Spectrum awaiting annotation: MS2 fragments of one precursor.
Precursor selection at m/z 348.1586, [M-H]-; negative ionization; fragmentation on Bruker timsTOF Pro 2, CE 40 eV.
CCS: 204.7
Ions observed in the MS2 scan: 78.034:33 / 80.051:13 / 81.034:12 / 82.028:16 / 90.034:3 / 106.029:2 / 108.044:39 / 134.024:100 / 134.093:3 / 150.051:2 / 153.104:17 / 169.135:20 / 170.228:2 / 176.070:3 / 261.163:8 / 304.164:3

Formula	C17H23N3O5
Smiles	CCCN1CCN(C(=O)c2cccn(CC(=O)O)c2=O)C(C)(C)C1=O
Name	2-[3-(2,2-dimethyl-3-oxo-4-propylpiperazine-1-carbonyl)-2-oxo-1,2-dihydropyridin-1-yl]acetic acid
